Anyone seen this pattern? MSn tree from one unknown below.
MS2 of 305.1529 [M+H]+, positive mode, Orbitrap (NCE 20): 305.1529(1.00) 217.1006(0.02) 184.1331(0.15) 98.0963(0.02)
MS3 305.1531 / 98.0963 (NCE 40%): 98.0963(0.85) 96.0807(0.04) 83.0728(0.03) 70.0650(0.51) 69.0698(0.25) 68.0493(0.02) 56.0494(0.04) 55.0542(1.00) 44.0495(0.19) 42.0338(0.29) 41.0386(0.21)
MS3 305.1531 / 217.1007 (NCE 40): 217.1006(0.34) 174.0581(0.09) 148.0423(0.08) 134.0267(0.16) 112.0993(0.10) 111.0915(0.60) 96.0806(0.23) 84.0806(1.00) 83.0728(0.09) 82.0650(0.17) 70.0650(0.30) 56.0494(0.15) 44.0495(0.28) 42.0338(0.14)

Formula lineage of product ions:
C13H25N2O4S+, minus C7H13NO4S gives C6H12N+
C13H25N2O4S+, minus C4H8O2 gives C9H17N2O2S+
formula: C13H24N2O4S
smiles: O=S(=O)(NC1CCCN(CC2COCCO2)C1)C1CC1
name: N-{1-[(1,4-dioxan-2-yl)methyl]piperidin-3-yl}cyclopropanesulfonamide
